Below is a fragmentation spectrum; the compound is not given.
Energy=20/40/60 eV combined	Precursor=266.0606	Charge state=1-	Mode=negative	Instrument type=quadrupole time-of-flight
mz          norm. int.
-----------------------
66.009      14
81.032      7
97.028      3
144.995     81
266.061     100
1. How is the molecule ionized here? [M-H]-
2. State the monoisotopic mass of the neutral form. 267.0678
3. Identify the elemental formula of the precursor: C11H12N3O3S-
4. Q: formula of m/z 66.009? C2N3-
5. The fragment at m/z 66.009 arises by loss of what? C9H12O3S
6. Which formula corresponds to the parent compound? C11H13N3O3S
7. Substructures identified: methoxy; benzene ring
8. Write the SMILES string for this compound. COc1cccc(CS(=O)(=O)c2nnc(C)[nH]2)c1
